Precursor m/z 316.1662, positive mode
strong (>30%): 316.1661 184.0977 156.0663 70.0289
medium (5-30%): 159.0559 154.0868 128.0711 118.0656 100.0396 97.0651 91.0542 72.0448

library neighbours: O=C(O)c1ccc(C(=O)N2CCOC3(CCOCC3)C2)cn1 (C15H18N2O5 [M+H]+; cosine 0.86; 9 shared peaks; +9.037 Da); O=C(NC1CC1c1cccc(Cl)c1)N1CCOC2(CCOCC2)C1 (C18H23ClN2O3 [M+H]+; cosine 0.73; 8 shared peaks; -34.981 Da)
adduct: [M+H]+
formula: C17H21N3O3
fragments: 159.0559 C9H7N2O+; 128.0711 C6H10NO2+; 97.0651 C6H9O+; 72.0448 C3H6NO+; 70.0289 C3H4NO+
smiles: C1COCCC12CN(c1nc(-c3ccc(C)cc3)no1)CCO2
instrument: Bruker timsTOF Pro 2
collision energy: stepped 20/40/60 eV
ccs: 178.4
